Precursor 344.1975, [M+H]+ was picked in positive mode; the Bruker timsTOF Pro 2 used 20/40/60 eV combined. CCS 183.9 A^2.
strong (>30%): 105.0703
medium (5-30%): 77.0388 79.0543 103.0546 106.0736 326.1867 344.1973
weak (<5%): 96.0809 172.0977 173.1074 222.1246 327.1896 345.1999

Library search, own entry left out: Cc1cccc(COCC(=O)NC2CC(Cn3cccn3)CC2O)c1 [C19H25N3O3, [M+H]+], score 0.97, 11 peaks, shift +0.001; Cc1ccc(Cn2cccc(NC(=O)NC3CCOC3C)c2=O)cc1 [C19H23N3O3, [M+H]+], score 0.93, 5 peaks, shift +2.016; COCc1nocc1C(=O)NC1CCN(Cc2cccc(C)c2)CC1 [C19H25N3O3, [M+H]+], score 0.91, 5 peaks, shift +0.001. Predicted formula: C19H25N3O3. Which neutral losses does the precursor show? H2O (water) to 326.1867. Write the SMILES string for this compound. Cc1ccccc1COCC(=O)NC1CC(Cn2cccn2)CC1O. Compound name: rac-N-[(1R,2R)-2-hydroxy-4-[(1H-pyrazol-1-yl)methyl]cyclopentyl]-2-[(2-methylphenyl)methoxy]acetamide.
